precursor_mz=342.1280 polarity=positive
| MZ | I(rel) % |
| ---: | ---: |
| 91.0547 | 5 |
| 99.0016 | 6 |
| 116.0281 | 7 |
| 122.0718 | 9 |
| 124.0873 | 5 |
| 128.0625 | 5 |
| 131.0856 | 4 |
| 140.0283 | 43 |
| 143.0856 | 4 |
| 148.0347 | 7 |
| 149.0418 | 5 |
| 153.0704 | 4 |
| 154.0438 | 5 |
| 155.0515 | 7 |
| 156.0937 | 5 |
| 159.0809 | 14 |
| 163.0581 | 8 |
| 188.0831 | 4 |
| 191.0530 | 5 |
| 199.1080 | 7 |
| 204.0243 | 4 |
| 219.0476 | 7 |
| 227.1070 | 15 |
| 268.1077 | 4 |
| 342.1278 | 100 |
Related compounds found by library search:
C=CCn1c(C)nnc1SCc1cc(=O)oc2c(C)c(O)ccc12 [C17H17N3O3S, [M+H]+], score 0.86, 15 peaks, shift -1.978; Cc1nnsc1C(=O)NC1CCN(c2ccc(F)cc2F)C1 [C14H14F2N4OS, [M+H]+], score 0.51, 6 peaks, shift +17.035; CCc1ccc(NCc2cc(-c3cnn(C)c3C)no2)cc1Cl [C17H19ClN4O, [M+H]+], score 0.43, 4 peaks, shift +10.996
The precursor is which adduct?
[M+H]+
Exact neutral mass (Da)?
341.1198
Formula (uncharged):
C18H19N3O2S
What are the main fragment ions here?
163.0581 C10H11S+; 159.0809 C11H11O+; 140.0283 C5H6N3S+; 122.0718 C6H8N3+; 116.0281 C3H6N3S+
From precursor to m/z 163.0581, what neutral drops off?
C8H9N3O2
Functional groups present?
thioether, benzene ring
Resolved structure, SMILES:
C=CCn1c(C)nnc1SCc1cc(=O)oc2cc(C)c(C)cc12
MS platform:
Bruker timsTOF Pro 2
CE:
20/40/60 eV combined
Collision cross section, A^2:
176.0
